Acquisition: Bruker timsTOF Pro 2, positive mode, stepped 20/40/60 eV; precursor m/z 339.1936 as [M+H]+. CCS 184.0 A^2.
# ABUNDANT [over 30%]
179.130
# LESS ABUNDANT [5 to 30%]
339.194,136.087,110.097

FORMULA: C18H22N6O
FRAGMENTS: 179.130 C9H15N4+; 136.087 C7H10N3+; 110.097 C7H12N+
SMILES: Cc1cccc(-c2noc(CN3CCCC(Cn4cncn4)C3)n2)c1
